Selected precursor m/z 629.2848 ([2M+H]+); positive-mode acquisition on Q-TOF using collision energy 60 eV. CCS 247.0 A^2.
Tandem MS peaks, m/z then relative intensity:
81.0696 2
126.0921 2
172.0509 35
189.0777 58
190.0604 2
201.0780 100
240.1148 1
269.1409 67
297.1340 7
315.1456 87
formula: C16H18N4O3
fragments: 315.1456 C16H19N4O3+; 297.1340 C16H17N4O2+; 269.1409 C15H17N4O+; 201.0780 C10H9N4O+; 189.0777 C9H9N4O+; 172.0509 C9H6N3O+
rdbe: 10
groups: carboxylic acid; amide; benzene ring; piperidine
smiles: CC1(C(=O)O)CCN(C(=O)c2ncn(-c3ccccc3)n2)CC1
